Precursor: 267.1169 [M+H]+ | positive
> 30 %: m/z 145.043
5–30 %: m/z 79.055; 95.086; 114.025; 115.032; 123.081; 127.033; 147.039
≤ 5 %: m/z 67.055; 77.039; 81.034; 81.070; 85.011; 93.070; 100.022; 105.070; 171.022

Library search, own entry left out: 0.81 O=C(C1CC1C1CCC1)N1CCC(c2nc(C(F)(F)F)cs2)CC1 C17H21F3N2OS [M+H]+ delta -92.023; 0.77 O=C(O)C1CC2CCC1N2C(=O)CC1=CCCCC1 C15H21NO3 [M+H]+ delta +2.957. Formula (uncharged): C13H18N2O2S. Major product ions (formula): 145.043 C5H9N2OS+; 127.033 C5H7N2S+; 123.081 C8H11O+; 115.032 C4H7N2S+; 114.025 C4H6N2S+; 100.022 C4H6NS+; 95.086 C7H11+; 79.055 C6H7+. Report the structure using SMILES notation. O=C(Nc1ncc(CCO)s1)C1CC12CCCC2. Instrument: Bruker timsTOF Pro 2. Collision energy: 40 eV. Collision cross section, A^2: 165.5.
